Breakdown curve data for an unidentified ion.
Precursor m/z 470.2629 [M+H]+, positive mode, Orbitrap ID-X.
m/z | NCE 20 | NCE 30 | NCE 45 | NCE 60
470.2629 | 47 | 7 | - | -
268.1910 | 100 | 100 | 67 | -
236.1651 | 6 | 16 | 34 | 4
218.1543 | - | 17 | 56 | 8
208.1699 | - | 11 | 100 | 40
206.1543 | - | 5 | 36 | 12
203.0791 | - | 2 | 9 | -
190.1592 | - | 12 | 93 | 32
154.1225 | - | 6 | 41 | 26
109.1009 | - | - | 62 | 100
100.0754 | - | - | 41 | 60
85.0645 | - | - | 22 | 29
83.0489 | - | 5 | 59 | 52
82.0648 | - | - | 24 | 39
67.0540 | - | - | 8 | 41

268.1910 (C15H26NO3+) dominates at low energy and 109.1009 (C8H13+) at high energy.
fragments: 268.1910 C15H26NO3+, 236.1651 C14H22NO2+, 218.1543 C14H20NO+, 208.1699 C13H22NO+, 206.1543 C13H20NO+, 190.1592 C13H20N+, 154.1225 C9H16NO+, 109.1009 C8H13+
formula: C24H34F3N3O3
smiles: COC1COCCC1NC1CCC(C(=O)N2CCc3ncc(C(F)(F)F)cc3C2)(C(C)C)C1
